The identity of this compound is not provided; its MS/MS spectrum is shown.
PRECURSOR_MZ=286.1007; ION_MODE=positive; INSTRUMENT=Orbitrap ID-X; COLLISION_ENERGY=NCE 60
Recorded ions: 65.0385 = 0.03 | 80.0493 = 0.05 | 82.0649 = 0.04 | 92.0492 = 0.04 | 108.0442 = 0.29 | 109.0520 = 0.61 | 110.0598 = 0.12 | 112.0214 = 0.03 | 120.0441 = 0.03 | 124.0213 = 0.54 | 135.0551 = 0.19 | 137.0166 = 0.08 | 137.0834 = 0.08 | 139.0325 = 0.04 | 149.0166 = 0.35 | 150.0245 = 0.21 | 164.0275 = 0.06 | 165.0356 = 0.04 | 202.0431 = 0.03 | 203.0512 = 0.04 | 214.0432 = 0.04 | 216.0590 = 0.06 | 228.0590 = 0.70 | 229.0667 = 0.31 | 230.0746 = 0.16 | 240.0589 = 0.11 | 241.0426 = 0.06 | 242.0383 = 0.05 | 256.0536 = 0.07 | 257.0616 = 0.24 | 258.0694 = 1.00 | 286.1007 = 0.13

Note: [M+H]+ assumed; M = 286.1007 - 1.0073 = 285.0934 Da.
Mass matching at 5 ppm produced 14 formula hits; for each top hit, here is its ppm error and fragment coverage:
C15H15N3OS -0.6 ppm, 100%
C9H14F3N3O4 -0.8 ppm, 74%
C14H17ClFNO2 +0.8 ppm, 62%
C10H18F2NO4P -2.6 ppm, 66%
m/z 150.0245 fits C7H6N2S+ from C15H15N3OS but has no sub-formula in C9H14F3N3O4.
On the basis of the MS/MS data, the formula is C15H15N3OS (-0.6 ppm; 10 rings and double bonds).
Interpretation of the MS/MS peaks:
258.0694 C13H12N3OS+, loss of ethylene (C2H4)
257.0616 C13H11N3OS+, loss of C2H5
230.0746 C12H12N3S+, loss of C3H4O
228.0590 C12H10N3S+, loss of C3H6O
150.0245 C7H6N2S+, loss of C8H10NO
149.0166 C7H5N2S+, loss of C8H11NO
110.0598 C6H8NO+, loss of C9H8N2S
109.0520 C6H7NO+, loss of C9H9N2S
108.0442 C6H6NO+, loss of C9H10N2S
The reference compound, CCOc1ccc(Nc2ncnc3sc(C)cc23)cc1, has the formula C15H15N3OS.
